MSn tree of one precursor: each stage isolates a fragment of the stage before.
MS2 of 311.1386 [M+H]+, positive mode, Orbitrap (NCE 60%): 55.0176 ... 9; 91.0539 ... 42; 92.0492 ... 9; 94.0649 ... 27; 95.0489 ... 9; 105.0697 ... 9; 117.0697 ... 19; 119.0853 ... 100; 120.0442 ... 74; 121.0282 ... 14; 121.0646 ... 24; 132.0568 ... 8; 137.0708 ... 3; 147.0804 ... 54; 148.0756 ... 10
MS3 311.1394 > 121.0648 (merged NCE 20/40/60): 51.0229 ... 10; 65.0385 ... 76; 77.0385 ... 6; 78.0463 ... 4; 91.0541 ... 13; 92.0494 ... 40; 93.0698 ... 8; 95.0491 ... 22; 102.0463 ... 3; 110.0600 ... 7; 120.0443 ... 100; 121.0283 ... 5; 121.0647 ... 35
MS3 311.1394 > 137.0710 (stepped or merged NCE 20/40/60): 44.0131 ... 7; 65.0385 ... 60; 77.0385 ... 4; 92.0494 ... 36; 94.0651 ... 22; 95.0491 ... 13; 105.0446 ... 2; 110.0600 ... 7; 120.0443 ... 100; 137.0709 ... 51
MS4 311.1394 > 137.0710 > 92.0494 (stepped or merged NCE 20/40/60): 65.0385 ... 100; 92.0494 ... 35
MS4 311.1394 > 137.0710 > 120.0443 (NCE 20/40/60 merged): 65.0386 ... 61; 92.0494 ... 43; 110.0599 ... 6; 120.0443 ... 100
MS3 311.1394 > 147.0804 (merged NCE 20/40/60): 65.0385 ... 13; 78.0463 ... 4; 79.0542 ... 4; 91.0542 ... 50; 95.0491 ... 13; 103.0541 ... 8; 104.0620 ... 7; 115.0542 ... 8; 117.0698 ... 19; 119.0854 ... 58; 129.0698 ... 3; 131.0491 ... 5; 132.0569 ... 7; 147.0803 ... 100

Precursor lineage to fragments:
C18H19N2O3+ -(C10H10N2O2)-> C8H9O+
C18H19N2O3+ -(C11H10O2)-> C7H9N2O+ -(CH3NO)-> C6H6N+
C18H19N2O3+ -(C11H10O2)-> C7H9N2O+ -(H3N)-> C7H6NO+
C18H19N2O3+ -(C8H8N2O2)-> C10H11O+
{"formula": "C18H18N2O3", "smiles": "Cc1ccc2c(c1)CCC(C(=O)Nc1ccc(C(N)=O)cc1)O2"}
